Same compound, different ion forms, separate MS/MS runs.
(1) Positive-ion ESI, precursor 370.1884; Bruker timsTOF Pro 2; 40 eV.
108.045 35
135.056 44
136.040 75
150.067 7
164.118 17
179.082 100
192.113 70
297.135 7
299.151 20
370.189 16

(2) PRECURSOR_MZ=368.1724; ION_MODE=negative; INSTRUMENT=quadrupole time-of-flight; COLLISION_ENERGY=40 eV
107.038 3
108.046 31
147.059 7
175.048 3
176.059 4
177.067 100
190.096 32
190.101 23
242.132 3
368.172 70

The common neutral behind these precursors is 369.1811 from 370.1884 as [M+H]+, 369.1797 from 368.1724 as [M-H]-.
1. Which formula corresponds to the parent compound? C19H23N5O3
2. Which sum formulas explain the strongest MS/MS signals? from the [M-H]- precursor, 177.067 C9H9N2O2-; 108.046 C6H6NO-
3. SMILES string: c1cnc(N2CCCC2)nc1C1CN(C(=O)c2cc(C)nc(O)c2)CCO1
